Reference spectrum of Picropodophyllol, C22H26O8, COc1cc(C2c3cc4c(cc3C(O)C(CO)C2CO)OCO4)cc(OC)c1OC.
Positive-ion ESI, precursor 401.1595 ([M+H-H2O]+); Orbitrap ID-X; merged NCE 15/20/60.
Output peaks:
Abundant (>30%): m/z 173.0595 [C11H9O2+]; 185.0595 [C12H9O2+]; 353.1377 [C21H21O5+]; 365.1378 [C22H21O5+]; 383.1486 [C22H23O6+]
Less abundant (5-30%): m/z 129.0696; 135.0437 [C8H7O2+]; 166.0623 [C9H10O3+]; 181.0855 [C10H13O3+]; 215.0699 [C13H11O3+]; 312.0989 [C18H16O5+]; 334.1199 [C21H18O4+]
